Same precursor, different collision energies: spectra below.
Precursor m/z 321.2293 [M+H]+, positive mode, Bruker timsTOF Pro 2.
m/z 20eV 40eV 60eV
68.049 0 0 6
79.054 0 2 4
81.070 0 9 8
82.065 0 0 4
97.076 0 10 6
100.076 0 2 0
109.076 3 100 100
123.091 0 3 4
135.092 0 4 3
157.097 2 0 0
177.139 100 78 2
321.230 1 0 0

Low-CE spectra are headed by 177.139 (C11H17N2+); high-CE spectra are headed by 109.076 (C6H9N2+).
FRAGMENTS	177.139 C11H17N2+, 109.076 C6H9N2+, 97.076 C5H9N2+
FORMULA	C17H28N4O2
SMILES	COC1CC(C(N)=O)N(Cc2cn(C)nc2C2CCCCC2)C1
